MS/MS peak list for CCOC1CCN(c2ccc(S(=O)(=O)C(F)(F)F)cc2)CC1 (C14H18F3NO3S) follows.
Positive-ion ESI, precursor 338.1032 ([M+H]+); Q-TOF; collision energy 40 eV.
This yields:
(105.0574 27) C7H7N+
(159.1045 15) C11H13N+
(205.1466 100) C13H19NO+
(238.0148 53) C8H7F3NO2S+
(240.0110 3)
(338.1026 6) C14H19F3NO3S+
CCS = 177.5
